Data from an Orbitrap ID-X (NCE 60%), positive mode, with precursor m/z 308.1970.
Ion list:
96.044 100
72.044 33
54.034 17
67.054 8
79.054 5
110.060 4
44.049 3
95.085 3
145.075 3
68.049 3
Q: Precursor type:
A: [M+H]+
Q: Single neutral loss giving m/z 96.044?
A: C11H20N2O2
Q: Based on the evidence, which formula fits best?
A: C16H25N3O3
Q: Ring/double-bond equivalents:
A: 6
Q: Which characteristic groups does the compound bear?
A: amide, tertiary amine, piperidine, pyrrolidine
Q: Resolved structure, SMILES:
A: Cc1cnc(COCC(=O)N2CCC3(CCCN3C)CC2)o1
